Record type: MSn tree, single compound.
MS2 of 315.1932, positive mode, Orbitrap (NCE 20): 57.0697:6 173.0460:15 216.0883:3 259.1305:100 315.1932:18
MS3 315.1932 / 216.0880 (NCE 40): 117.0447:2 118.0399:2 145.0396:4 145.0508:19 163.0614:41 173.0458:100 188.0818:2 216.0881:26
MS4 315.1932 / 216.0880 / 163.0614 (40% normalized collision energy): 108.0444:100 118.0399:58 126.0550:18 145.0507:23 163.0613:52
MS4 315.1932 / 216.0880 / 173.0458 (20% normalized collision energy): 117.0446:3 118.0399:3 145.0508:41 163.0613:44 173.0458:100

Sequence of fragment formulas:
C16H23N6O+, minus C6H13N gives C10H10N5O+, minus C3H3N gives C7H7N4O+
C16H23N6O+, minus C6H13N gives C10H10N5O+, minus C2H5N gives C8H5N4O+
Which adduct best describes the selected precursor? [M+H]+
State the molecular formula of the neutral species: C16H22N6O
Predicted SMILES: C(=O)(c1ccc(-c2nc[nH]n2)nc1)N1CCN(C(C)(C)C)CC1
